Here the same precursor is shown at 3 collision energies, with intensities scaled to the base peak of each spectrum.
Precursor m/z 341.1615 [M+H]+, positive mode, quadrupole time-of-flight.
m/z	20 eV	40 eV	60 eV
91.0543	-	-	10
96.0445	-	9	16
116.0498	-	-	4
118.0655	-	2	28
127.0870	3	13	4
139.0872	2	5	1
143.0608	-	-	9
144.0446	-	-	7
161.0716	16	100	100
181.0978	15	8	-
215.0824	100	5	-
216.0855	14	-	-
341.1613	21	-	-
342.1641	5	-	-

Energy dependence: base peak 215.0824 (C12H11N2O2+) at low CE -> 161.0716 (C9H9N2O+) at high CE.
What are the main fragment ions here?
215.0824 C12H11N2O2+, 181.0978 C9H13N2O2+, 161.0716 C9H9N2O+, 127.0870 C6H11N2O+, 96.0445 C5H6NO+
Determine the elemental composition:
C18H20N4O3
Which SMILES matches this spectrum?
Cc1cc(CN(C)C(=O)CCn2cnc3c(C)cccc3c2=O)no1
